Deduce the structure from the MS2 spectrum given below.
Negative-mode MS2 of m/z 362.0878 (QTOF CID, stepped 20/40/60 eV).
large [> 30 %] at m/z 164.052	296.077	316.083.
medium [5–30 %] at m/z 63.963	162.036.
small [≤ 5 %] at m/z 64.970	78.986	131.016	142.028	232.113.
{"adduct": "[M+HCOO]-", "formula": "C14H17F2NO3S", "groups": "amide; benzene ring; aryl fluoride", "name": "3-(2,5-difluorophenyl)-N-[(1,1-dioxo-1lambda6-thiolan-3-yl)methyl]propanamide", "smiles": "c1cc(F)c(CCC(=O)NCC2CCS(=O)(=O)C2)cc1F"}
